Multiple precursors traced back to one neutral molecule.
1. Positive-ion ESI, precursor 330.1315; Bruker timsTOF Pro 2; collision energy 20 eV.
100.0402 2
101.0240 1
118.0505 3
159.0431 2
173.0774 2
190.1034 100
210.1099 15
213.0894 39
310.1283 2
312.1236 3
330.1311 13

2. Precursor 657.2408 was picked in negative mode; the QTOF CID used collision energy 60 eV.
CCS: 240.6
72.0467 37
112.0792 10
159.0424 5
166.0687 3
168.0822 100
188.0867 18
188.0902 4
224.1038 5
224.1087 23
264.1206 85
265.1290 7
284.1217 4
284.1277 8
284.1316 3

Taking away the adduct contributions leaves 329.1242 from 330.1315 as [M+H]+, 329.1240 from 657.2408 as [2M-H]-.
1. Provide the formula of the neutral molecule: C16H18F3NO3
2. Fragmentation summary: from the [2M-H]- precursor, 264.1206 C15H16F2NO-, 188.0867 C12H11FN-, 168.0822 C12H10N-, 72.0467 C3H6NO-
3. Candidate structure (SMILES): CC(C(=O)O)C(=O)NC1CCCC1c1ccccc1C(F)(F)F
